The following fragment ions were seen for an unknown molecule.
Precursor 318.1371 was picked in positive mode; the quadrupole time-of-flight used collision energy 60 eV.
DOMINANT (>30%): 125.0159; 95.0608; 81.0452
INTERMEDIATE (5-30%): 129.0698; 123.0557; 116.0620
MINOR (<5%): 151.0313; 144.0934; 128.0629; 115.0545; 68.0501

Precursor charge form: [M+H]+. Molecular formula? C17H20ClN3O. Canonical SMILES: O=C(CCc1c[nH]cn1)N1CCCC1Cc1ccccc1Cl. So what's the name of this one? 1-{2-[(2-chlorophenyl)methyl]pyrrolidin-1-yl}-3-(1H-imidazol-4-yl)propan-1-one.
